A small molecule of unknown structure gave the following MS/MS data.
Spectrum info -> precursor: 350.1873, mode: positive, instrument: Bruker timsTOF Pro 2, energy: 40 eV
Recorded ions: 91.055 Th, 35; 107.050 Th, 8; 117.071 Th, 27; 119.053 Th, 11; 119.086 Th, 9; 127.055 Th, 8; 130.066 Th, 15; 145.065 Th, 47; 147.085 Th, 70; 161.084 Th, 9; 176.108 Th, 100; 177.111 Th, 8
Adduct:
[M+H]+
Neutral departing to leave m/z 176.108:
C10H10N2O
Neutral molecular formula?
C21H23N3O2
Please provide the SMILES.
c1ccc(CCc2noc(CNC3CCc4ccccc4OC3)n2)cc1
